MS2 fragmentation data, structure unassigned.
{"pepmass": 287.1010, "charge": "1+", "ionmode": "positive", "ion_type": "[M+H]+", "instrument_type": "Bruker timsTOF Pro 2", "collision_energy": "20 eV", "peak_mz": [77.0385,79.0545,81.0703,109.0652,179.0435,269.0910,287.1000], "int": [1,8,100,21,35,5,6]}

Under [M+H]+, neutral M equals 287.1010 - 1.0073 = 286.0937 Da.
Of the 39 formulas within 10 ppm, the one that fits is C13H13F3N2O2 (+2.8 ppm, RDBE 7).
Assigned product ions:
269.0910 C13H12F3N2O+, loss of water (H2O)
179.0435 C6H6F3N2O+, loss of C7H8O
109.0652 C7H9O+, loss of C6H5F3N2O
81.0703 C6H9+, loss of C7H5F3N2O2
79.0545 C6H7+, loss of C7H7F3N2O2
Result: N-[2-oxo-5-(trifluoromethyl)-1,2-dihydropyridin-3-yl]cyclohex-3-ene-1-carboxamide | C13H13F3N2O2 | O=c1[nH]cc(C(F)(F)F)cc1NC(=O)C1CC=CCC1
